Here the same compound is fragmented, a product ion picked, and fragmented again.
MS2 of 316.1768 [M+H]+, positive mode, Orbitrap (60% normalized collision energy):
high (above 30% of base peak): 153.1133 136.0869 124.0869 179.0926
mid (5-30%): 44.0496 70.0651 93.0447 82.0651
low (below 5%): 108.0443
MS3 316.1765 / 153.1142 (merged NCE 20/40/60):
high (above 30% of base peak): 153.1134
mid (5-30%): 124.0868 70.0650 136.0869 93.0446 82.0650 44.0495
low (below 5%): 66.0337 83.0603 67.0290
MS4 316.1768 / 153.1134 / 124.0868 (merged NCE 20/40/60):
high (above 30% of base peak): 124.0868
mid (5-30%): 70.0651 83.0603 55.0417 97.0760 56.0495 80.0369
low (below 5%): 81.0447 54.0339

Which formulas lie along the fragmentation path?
C16H22N5O2+, minus C9H9NO2 gives C7H13N4+, minus CH3N gives C6H10N3+
formula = C16H21N5O2
smiles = CCOc1ccc(NC(=O)NCc2nccc(N(C)C)n2)cc1
